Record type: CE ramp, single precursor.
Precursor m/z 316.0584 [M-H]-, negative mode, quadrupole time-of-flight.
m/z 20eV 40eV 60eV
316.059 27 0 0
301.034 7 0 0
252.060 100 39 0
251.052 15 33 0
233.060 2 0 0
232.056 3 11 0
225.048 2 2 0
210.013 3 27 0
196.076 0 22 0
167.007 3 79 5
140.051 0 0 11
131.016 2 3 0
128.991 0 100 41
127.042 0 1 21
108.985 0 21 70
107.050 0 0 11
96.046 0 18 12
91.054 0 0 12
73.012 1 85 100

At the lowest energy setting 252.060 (C13H12ClFNO-) is the base peak; at the highest, 73.012 (C3H5S-) is.
FRAGMENTS	252.060 C13H12ClFNO-; 210.013 C10H6ClFNO-; 196.076 C13H10NO-; 167.007 C9H5ClF-; 128.991 C6H3ClF-; 127.042 C9H5N-; 108.985 C6H2Cl-; 107.050 C7H7O-
FORMULA	C14H17ClFNO2S
SMILES	CC(CS(C)=O)C(=O)NC1CC1c1ccc(Cl)c(F)c1
NAME	N-[(1R,2S)-2-(4-chloro-3-fluorophenyl)cyclopropyl]-3-methanesulfinyl-2-methylpropanamide
